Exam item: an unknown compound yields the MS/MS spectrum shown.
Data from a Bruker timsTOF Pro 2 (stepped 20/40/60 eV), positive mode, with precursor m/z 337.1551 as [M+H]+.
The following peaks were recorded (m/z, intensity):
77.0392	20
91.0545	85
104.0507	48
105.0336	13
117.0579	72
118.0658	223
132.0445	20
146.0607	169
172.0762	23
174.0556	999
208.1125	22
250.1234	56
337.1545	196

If [M+H]+ is correct, the neutral compound is 337.1551 - 1.0073 = 336.1478 Da.
Candidates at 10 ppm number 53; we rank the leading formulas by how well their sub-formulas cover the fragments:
C20H20N2O3 +1.3 ppm, 100%
C14H21N6O2P +4.4 ppm, 100%
C13H17FN8O2 +5.9 ppm, 100%
Coverage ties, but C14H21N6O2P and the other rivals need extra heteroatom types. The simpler C20H20N2O3 is right (+1.3 ppm; RDBE 12).
Candidate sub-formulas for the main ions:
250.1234 C17H16NO+, loss of C3H5NO2
174.0556 C10H8NO2+, loss of C10H13NO
146.0607 C9H8NO+, loss of C11H13NO2
118.0658 C8H8N+, loss of C12H13NO3
117.0579 C8H7N+, loss of C12H14NO3
104.0507 C7H6N+, loss of C13H15NO3
91.0545 C7H7+, loss of C13H14N2O3; benzyl/tropylium
The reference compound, O=C1CCc2cc(C(=O)N3CCOC(c4ccccc4)C3)ccc2N1, has the formula C20H20N2O3.
